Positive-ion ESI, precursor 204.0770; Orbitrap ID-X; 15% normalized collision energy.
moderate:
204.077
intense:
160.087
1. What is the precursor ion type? [M+H]+
2. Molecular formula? C10H9N3O2
3. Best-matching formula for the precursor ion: C10H10N3O2+
4. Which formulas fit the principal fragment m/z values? 160.087 C9H10N3+
5. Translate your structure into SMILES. Cc1nccn1-c1ccnc(C(=O)O)c1
